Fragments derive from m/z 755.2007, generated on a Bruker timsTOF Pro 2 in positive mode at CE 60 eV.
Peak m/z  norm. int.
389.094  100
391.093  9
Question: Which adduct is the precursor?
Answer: [2M+Na]+
Question: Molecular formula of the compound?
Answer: C17H19FN2O4S
Question: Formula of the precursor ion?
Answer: C34H38F2N4NaO8S2+
Question: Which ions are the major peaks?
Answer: 389.094 C17H19FN2NaO4S+
